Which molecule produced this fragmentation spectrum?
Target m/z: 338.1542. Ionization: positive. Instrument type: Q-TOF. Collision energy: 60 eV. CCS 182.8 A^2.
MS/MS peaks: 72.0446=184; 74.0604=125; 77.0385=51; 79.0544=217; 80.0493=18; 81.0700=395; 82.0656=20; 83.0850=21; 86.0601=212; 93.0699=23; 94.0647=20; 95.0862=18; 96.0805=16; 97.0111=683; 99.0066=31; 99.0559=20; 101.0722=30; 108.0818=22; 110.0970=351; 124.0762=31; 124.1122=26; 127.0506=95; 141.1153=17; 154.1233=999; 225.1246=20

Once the [M+H]+ adduct is accounted for, M = 338.1542 - 1.0073 = 337.1469 Da.
Formula: C16H23N3O3S, +2.7 ppm, RDBE 7 (one of 47 candidates at 10 ppm).
Diagnostic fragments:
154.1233 C9H16NO+, loss of C7H8N2O2S
110.0970 C7H12N+, loss of C9H12N2O3S
97.0111 C5H5S+, loss of C11H19N3O3
86.0601 C4H8NO+, loss of C12H16N2O2S
81.0700 C6H9+, loss of C10H15N3O3S
79.0544 C6H7+, loss of C10H17N3O3S
72.0446 C3H6NO+, loss of C13H18N2O2S
Fragment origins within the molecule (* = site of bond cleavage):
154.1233 *CN1CCOC2CCCCC21
97.0111 *Cc1cccs1
81.0700 *C1CCCCC1*
79.0544 *C1CCCCC1*
Verdict: O=C(CN1CCOC2CCCCC21)NC(=O)NCc1cccs1 (formula C16H23N3O3S).
